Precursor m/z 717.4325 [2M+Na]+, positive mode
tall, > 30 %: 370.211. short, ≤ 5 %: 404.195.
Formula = C19H29N3O3
Precursor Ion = C38H58N6NaO6+
Instrument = Bruker timsTOF Pro 2
Collision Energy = 20 eV
Ccs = 275.0
